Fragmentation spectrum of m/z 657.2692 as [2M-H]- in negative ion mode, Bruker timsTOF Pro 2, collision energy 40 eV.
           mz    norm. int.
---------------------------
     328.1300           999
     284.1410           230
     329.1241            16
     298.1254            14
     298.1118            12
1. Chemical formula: C17H19N3O4
2. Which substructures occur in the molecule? carboxylic acid, amide, methoxy, benzene ring, pyrrolidine, pyrazole
3. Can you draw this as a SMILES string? COc1ccc(-c2cc(C(=O)N3CCC(C)(C(=O)O)C3)[nH]n2)cc1
4. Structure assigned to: 1-[3-(4-methoxyphenyl)-1H-pyrazole-5-carbonyl]-3-methylpyrrolidine-3-carboxylic acid
